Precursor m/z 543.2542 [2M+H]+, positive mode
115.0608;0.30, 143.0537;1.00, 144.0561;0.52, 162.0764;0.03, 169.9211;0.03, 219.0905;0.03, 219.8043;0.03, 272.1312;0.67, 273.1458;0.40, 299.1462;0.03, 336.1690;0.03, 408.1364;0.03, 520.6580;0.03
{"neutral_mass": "271.1242", "formula": "C13H21NO3S", "precursor_ion": "C26H43N2O6S2+", "fragments": "272.1312 C13H22NO3S+, 115.0608 C5H9NO2+", "smiles": "O=C(O)C1CCCCN1C(=O)CC1CCSCC1", "name": "(2R)-1-[2-(thian-4-yl)acetyl]piperidine-2-carboxylic acid", "instrument": "Bruker timsTOF Pro 2", "collision_energy": "40 eV", "ccs": "217.8"}
